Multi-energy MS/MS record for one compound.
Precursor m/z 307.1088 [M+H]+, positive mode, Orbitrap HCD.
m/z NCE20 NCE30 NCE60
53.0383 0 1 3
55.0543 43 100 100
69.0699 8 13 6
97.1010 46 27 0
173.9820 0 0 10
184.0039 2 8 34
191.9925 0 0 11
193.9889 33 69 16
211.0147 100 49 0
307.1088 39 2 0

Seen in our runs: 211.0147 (C6H6F3N2OS+) tops the low-energy scan, 55.0543 (C4H7+) tops the high-energy scan.
FRAGMENTS	211.0147 C6H6F3N2OS+; 193.9889 C6H3F3NOS+; 173.9820 C6H2F2NOS+; 97.1010 C7H13+; 69.0699 C5H9+; 55.0543 C4H7+
FORMULA	C13H17F3N2OS
SMILES	CCC1(CNC(=O)Cc2nc(C(F)(F)F)cs2)CCC1
